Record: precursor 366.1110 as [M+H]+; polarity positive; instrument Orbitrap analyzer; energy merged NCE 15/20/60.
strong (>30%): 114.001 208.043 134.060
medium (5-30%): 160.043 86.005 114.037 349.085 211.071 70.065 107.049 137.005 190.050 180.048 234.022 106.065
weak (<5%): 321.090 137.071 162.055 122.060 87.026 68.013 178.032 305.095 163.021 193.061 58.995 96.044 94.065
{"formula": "C16H19N3O5S", "fragments": "208.043 C10H10NO2S+, 134.060 C8H8NO+, 114.001 C4H4NOS+", "class": "Organoheterocyclic compounds > Lactams > Beta lactams", "groups": "carboxylic acid, amide, lactam, phenol, primary amine, thioether, benzene ring", "smiles": "CC1(C)SC2C(NC(=O)C(N)c3ccc(O)cc3)C(=O)N2C1C(=O)O", "name": "amoxicillin"}
